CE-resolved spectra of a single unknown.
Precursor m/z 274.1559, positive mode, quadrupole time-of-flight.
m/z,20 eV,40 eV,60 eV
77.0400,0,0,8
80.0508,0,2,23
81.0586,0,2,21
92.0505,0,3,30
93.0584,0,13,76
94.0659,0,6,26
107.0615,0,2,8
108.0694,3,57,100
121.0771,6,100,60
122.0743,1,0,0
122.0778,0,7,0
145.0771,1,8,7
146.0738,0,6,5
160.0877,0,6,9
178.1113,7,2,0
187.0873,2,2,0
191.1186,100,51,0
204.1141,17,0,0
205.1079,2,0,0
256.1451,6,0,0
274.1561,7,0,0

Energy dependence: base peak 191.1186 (C11H15N2O+) at low CE -> 108.0694 (C6H8N2+) at high CE.
Adduct: [M+H]+. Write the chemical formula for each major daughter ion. 204.1141 C11H14N3O+; 191.1186 C11H15N2O+; 121.0771 C7H9N2+; 108.0694 C6H8N2+; 94.0659 C6H8N+; 93.0584 C6H7N+; 92.0505 C6H6N+; 80.0508 C5H6N+. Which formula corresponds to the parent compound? C15H19N3O2. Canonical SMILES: Cc1cc(CNc2cccc(NC(=O)C(C)C)c2)no1. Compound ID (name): 2-methyl-N-(3-{[(5-methyl-1,2-oxazol-3-yl)methyl]amino}phenyl)propanamide.
